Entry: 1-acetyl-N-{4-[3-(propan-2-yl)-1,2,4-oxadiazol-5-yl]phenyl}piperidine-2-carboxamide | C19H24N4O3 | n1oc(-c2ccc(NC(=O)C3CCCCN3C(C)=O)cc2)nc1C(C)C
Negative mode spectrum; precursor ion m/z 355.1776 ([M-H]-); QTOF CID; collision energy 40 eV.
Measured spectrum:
strong (>30%): 186.031 244.110 313.168
medium (5-30%): 133.041 159.044 159.092 202.100 270.162
weak (<5%): 83.062 105.046 118.065 228.114
